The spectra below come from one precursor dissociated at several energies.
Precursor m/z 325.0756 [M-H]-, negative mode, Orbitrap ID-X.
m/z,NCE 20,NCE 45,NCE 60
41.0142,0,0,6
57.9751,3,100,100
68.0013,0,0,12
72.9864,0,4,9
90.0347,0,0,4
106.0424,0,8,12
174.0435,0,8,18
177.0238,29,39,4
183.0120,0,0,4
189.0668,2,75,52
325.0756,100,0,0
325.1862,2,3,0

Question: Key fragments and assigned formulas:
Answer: 177.0238 C7H5N4S-, 106.0424 C7H6O-
Question: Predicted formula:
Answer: C16H14N4O2S
Question: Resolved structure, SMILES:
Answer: n1cccc(-c2nnc(NC(=O)Cc3ccc(OC)cc3)s2)c1
Question: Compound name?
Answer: EiM08-38386
